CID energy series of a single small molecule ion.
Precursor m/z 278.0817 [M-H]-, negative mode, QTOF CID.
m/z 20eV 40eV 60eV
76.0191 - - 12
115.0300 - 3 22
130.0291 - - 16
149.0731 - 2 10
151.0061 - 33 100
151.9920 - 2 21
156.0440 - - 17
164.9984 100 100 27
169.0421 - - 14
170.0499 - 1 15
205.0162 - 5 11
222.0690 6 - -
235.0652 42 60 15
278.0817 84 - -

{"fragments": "156.0440 C10H6NO-, 151.9920 C7H3ClNO-", "formula": "C12H14ClN5O", "smiles": "CCC(C)C(=O)Nc1cc(Cl)ccc1-c1nnn[nH]1"}
